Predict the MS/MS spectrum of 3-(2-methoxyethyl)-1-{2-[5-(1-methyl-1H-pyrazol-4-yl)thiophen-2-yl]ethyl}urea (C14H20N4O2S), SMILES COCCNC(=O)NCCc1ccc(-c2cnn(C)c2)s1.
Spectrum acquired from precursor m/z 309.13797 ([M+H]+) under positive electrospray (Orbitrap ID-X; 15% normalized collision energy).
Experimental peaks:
tall [> 30 %] | 76.07556 [C3H10NO+]	234.06993 [C11H12N3OS+]
medium [5–30 %] | 44.04947 [C2H6N+]	191.06384 [C10H11N2S+]	208.09064 [C10H14N3S+]	309.13840 [C14H21N4O2S+]
short [≤ 5 %] | 277.11230 [C13H17N4OS+]
